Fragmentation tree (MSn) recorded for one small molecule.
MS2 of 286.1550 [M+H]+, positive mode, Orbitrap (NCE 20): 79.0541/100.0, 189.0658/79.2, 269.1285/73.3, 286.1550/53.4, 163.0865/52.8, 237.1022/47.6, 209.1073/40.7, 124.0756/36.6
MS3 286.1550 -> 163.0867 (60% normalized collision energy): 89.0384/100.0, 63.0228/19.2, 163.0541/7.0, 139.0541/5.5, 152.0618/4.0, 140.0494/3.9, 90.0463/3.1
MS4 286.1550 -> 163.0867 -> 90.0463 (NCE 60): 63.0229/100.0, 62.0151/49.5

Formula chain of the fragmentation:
C16H20N3O2+ -(C7H9NO)-> C9H11N2O+ -(C2H5N2O)-> C7H6+
- Formula: C16H19N3O2
- Write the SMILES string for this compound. o1nc(-c2ccc(COC)cc2)nc1C1CC(N)C2CC12
